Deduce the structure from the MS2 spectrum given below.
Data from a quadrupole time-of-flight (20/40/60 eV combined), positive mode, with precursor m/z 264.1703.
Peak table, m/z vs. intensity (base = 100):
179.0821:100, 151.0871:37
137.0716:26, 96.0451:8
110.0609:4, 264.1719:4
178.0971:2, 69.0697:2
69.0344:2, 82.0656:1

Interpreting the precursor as [M+H]+ gives M = 264.1703 - 1.0073, i.e. 263.1630 Da.
There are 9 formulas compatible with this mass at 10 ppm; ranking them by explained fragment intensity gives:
C14H21N3O2 -1.3 ppm, 100%
C9H22ClN7 +1.9 ppm, 91%
C7H18FN9O +4.5 ppm, 86%
C7H21N9S -3.9 ppm, 57%
C10H17N9 +8.9 ppm, 23%
m/z 96.0451 is explained by C14H21N3O2 as C5H6NO+; no subformula of C9H22ClN7 matches it.
The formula C14H21N3O2 best accounts for the observed fragments, at -1.3 ppm and RDBE 6.
Fragment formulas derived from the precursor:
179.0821 C9H11N2O2+, loss of C5H11N
151.0871 C8H11N2O+, loss of C6H11NO
137.0716 C7H9N2O+, loss of C7H13NO
110.0609 C6H8NO+, loss of C8H14N2O
96.0451 C5H6NO+, loss of C9H16N2O
Formula C14H21N3O2 - structure Cc1nc(C)c(CCC(=O)NC(C)C2CC2)c(=O)[nH]1.
This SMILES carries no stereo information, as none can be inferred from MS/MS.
